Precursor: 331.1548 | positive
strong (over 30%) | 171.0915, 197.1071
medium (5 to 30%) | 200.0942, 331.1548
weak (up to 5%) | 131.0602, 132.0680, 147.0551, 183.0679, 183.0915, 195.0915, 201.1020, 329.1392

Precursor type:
[M+H]+
Monoisotopic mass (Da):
330.1481
Deduce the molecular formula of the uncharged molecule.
C20H18N4O
How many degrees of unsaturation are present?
14
Notes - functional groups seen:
pyridine; piperidine; furan
Canonical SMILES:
c1cnc2nc(C3CCN(c4nccc5occc45)CC3)ccc2c1
Which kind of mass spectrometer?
Orbitrap ID-X
Which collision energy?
NCE 45
